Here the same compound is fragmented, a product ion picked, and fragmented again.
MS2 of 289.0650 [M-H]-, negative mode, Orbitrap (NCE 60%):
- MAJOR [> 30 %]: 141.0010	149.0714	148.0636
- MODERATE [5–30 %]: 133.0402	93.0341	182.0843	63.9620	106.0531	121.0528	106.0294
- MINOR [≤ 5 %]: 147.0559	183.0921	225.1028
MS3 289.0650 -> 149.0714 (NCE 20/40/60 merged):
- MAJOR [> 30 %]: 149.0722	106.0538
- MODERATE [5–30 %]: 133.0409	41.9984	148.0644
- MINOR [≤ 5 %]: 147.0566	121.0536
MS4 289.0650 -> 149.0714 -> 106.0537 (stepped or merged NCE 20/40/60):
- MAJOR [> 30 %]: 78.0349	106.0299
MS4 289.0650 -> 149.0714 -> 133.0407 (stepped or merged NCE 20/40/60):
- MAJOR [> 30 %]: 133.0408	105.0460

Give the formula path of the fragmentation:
C14H13N2O3S- -(C6H4O2S)-> C8H9N2O- -(C2H3O)-> C6H6N2-
C14H13N2O3S- -(C6H4O2S)-> C8H9N2O- -(CH4)-> C7H5N2O-
FORMULA	C14H14N2O3S
SMILES	c1cccc(S(=O)(=O)Nc2ccc(NC(C)=O)cc2)c1
